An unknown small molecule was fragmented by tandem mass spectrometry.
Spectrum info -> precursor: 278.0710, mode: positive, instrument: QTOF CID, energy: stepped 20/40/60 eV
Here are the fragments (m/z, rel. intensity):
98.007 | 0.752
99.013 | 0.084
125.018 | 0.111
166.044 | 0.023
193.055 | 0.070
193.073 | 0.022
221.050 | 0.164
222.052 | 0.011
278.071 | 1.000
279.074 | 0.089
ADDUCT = [M+H]+
FORMULA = C11H11N5O2S
SMILES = Cn1c(=O)c2c(ncn2Cc2nccs2)n(C)c1=O
